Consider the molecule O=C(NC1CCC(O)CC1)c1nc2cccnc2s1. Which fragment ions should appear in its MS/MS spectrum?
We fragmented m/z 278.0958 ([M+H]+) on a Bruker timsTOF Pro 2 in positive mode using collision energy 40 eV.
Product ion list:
137.017 (100, C6H5N2S+), 110.006 (2), 103.029 (18), 81.070 (11, C6H9+), 79.054 (3, C6H7+)
Collision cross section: 172.4
